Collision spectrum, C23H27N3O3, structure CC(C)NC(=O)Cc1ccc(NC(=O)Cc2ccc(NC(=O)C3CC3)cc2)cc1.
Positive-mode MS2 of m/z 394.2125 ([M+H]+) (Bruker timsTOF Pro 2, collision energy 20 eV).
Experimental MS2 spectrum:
mz=106.066 i=9 / mz=193.134 i=6 / mz=261.161 i=14 / mz=266.131 i=5 / mz=267.116 i=7 / mz=284.140 i=2 / mz=307.145 i=12 / mz=326.188 i=100 / mz=334.155 i=2 / mz=376.203 i=6 / mz=394.214 i=53
